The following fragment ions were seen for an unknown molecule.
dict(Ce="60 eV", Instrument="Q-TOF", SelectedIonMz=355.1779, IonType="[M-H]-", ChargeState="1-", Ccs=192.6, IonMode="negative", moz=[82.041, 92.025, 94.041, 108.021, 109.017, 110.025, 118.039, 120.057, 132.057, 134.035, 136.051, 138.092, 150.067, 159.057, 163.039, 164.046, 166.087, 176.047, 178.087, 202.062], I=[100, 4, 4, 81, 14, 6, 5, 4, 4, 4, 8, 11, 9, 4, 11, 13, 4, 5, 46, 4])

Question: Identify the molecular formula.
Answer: C19H24N4O3
Question: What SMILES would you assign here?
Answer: Cc1ccc(Cn2nccc2NC(=O)C2CC(=O)N(C3CCCC3)C2)o1
Question: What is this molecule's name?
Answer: 1-cyclopentyl-N-{1-[(5-methylfuran-2-yl)methyl]-1H-pyrazol-5-yl}-5-oxopyrrolidine-3-carboxamide
